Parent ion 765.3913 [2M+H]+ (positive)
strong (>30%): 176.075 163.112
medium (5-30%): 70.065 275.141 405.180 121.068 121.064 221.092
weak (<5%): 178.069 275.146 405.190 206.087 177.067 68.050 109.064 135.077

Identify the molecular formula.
C19H30N2O4S
What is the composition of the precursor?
C38H61N4O8S2+
Note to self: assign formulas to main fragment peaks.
275.141 C12H23N2O3S+, 176.075 C7H14NO2S+, 163.112 C11H15O+, 121.064 C8H9O+, 70.065 C4H8N+
Q: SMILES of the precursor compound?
CCCS(=O)(=O)N1CCCC1C(=O)NCC(C)(C)c1ccc(OC)cc1
Q: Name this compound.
N-[2-(4-methoxyphenyl)-2-methylpropyl]-1-(propane-1-sulfonyl)pyrrolidine-2-carboxamide
Instrument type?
Bruker timsTOF Pro 2
Energy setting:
60 eV
CCS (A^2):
274.6
